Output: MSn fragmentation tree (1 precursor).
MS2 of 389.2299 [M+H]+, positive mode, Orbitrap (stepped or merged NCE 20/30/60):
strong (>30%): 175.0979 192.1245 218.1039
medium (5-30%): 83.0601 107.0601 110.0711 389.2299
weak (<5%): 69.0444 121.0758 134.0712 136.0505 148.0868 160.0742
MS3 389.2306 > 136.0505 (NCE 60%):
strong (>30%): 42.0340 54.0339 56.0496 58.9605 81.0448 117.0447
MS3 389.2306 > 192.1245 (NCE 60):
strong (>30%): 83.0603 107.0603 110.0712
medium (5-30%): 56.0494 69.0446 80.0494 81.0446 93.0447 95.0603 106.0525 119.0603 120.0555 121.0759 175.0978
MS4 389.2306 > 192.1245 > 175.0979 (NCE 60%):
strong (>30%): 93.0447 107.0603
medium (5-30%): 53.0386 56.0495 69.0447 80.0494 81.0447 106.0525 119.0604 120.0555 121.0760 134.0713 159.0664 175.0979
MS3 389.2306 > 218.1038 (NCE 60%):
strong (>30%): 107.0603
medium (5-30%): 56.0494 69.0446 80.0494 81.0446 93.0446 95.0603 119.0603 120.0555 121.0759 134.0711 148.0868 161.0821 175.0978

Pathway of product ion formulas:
C19H29N6O3+ -(C13H23N3O2)-> C6H6N3O+
C19H29N6O3+ -(C10H15NO3)-> C9H14N5+ -(H3N)-> C9H11N4+
C19H29N6O3+ -(C9H17NO2)-> C10H12N5O+
Question: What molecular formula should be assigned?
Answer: C19H28N6O3
Question: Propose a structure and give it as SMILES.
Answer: CC(NC(=O)NC(c1nccn1C)c1nccn1C)C1CC(C(=O)O)C1(C)C
